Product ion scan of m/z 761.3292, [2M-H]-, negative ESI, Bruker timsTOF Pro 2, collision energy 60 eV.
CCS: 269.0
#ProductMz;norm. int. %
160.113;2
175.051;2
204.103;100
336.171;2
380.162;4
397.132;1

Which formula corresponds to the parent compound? C21H23N3O4
How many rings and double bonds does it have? 12
What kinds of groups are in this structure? carboxylic acid; amide; urea; benzene ring; piperidine
Top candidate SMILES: NC(=O)c1ccc(CNC(=O)N2CCC(c3ccccc3C(=O)O)CC2)cc1
